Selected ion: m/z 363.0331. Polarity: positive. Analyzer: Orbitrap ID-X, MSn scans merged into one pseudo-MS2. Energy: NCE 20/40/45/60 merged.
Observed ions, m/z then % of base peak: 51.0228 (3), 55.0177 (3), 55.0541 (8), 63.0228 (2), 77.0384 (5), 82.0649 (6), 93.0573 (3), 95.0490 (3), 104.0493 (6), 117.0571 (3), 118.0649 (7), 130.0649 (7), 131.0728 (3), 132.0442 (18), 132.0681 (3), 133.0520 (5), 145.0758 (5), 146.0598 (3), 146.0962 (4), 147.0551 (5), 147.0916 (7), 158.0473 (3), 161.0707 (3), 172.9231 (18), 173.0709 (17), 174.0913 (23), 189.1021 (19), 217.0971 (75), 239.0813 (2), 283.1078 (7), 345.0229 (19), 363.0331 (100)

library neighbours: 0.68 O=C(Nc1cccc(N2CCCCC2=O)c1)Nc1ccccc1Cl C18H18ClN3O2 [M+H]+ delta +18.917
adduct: [M+H]+
formula: C16H15BrN2O3
fragments: 345.0229 C16H14BrN2O2+, 217.0971 C12H13N2O2+, 189.1021 C11H13N2O+, 174.0913 C11H12NO+, 132.0442 C8H6NO+
smiles: C1CCCN(c2cccc(NC(=O)c3ccc(Br)o3)c2)C1=O
name: 5-bromo-N-[3-(2-oxopiperidin-1-yl)phenyl]furan-2-carboxamide
